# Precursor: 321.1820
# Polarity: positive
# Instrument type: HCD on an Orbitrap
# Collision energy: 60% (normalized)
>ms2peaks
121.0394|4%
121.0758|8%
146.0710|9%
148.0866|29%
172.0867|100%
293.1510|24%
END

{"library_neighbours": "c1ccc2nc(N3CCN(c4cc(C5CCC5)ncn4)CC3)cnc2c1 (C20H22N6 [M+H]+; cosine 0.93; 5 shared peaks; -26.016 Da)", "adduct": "[M+H]+", "candidate_formulas": "C10H21F5N6 (-0.2 ppm), C18H20N6 (-0.7 ppm), C10H24N8O2S (+1.3 ppm), C15H21FN6O (-4.3 ppm); 12 CHNOPSFCl formulas within 5 ppm", "formula": "C18H20N6", "fragments": "293.1510 C16H17N6+, 172.0867 C10H10N3+, 148.0866 C8H10N3+, 146.0710 C8H8N3+, 121.0758 C7H9N2+", "smiles": "N#Cc1cccc(N2CCN(c3cc(C4CCC4)ncn3)CC2)n1"}
